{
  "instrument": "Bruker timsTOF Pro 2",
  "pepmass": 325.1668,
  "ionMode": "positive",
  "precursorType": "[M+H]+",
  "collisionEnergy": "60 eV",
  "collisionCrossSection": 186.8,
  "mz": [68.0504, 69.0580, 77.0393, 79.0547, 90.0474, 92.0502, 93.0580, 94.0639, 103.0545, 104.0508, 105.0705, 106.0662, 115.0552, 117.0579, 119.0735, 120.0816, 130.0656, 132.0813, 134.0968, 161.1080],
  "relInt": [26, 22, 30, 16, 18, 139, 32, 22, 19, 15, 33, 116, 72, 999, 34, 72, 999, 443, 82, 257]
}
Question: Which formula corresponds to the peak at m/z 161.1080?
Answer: C10H13N2+
Question: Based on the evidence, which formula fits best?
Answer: C18H20N4O2
Question: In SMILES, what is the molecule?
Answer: Cc1cc(-c2nnc(CN3CCC(c4cccnc4)C3)o2)c(C)o1
